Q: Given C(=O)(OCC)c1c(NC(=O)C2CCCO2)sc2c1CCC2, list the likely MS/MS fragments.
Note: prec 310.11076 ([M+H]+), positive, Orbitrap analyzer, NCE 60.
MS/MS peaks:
71.04890:100[C4H7O+] 166.03201:41[C8H8NOS+] 192.01119:13[C9H6NO2S+] 123.02607:10[C7H7S+] 184.04265:8[C8H10NO2S+] 43.05413:6[C3H7+] 218.06345:6[C12H12NOS+] 138.03699:6[C7H8NS+] 41.03852:5[C3H5+] 139.02087:4[C7H7OS+] 212.07390:4[C10H14NO2S+] 190.06818:4[C11H12NS+] 140.05275:4[C7H10NS+] 139.04480:3[C7H9NS+] 79.05396:3
